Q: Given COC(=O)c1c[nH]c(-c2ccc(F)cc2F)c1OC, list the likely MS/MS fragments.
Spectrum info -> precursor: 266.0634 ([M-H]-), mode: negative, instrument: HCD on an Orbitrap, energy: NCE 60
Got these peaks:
```
• mz: 231.0339; ab: 100; ion: C12H6FNO3-
• mz: 201.0233; ab: 74; ion: C11H4FNO2-
• mz: 173.0284; ab: 59; ion: C10H4FNO-
• mz: 144.0257; ab: 40
• mz: 221.0294; ab: 38; ion: C11H5F2NO2-
• mz: 238.0325; ab: 32; ion: C11H6F2NO3-
• mz: 191.0391; ab: 26
• mz: 200.0158; ab: 21; ion: C11H3FNO2-
```
